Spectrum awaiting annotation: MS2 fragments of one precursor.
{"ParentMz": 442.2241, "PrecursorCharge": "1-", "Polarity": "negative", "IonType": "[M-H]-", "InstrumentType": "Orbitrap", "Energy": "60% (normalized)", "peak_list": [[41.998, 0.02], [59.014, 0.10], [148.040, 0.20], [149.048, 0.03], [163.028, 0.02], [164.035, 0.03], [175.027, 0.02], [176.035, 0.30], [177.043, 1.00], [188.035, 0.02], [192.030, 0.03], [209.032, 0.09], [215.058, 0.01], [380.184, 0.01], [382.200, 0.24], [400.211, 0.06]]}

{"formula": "C25H33NO6", "name": "Stachyin A", "smiles": "CC(=O)OC1CC2(C)C(CCC(C)C23Cc2c(O)cc4c(c2O3)CNC4=O)C(C)(C)C1O"}
